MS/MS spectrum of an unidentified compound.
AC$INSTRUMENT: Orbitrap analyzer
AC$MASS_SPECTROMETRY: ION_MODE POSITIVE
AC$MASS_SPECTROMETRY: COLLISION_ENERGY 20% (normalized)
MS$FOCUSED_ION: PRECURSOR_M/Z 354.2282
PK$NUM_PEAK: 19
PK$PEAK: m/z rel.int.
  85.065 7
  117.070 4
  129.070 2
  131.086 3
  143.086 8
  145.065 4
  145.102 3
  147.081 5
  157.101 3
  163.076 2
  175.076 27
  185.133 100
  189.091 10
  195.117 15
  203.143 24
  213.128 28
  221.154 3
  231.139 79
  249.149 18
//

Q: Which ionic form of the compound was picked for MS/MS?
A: [M+NH4]+
Q: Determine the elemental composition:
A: C19H28O5
Q: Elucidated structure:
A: C=C1C(=O)OC2CC(C)=C(C(C)CCCO)C(OC(=O)C(C)C)C12
Q: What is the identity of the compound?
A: 6-O-Isobutyrylbritannilactone
